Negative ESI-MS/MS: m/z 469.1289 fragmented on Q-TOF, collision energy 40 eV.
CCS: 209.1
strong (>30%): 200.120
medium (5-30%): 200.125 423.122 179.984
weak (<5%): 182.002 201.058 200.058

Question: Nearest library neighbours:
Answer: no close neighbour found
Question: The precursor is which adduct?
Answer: [M+HCOO]-
Question: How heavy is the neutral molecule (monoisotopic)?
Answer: 424.1302
Question: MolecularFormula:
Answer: C22H21ClN4O3
Question: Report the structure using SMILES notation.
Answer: O=C(CN1C(=O)COc2ccc(Cl)cc21)N1CCC(c2nc3ccccc3[nH]2)CC1
